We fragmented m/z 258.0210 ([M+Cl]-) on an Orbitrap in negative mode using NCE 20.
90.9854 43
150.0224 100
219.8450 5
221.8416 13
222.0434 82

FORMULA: C7H13NO5S
FRAGMENTS: 222.0434 C7H12NO5S-; 150.0224 C4H8NO3S-; 90.9854 C2H3O2S-
SMILES: O=C(O)CCS(=O)(=O)N1CCOCC1
